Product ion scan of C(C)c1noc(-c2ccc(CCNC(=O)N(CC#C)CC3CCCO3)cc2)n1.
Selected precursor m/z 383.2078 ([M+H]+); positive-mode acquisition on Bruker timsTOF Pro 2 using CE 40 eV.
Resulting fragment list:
{"mz": 67.054, "i": 10}[C5H7+]  {"mz": 68.050, "i": 4}[C4H6N+]  {"mz": 77.039, "i": 2}[C6H5+]  {"mz": 79.054, "i": 3}[C6H7+]  {"mz": 80.050, "i": 5}[C5H6N+]  {"mz": 81.057, "i": 2}[C5H7N+]  {"mz": 82.065, "i": 4}[C5H8N+]  {"mz": 83.049, "i": 2}[C5H7O+]  {"mz": 85.065, "i": 50}[C5H9O+]  {"mz": 93.058, "i": 6}[C6H7N+]  {"mz": 94.065, "i": 17}[C6H8N+]  {"mz": 96.081, "i": 4}[C6H10N+]  {"mz": 105.070, "i": 3}[C8H9+]  {"mz": 106.066, "i": 3}[C7H8N+]  {"mz": 107.073, "i": 6}[C7H9N+]  {"mz": 122.097, "i": 27}[C8H12N+]  {"mz": 131.049, "i": 2}[C9H7O+]  {"mz": 140.107, "i": 100}[C8H14NO+]
CCS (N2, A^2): 190.8
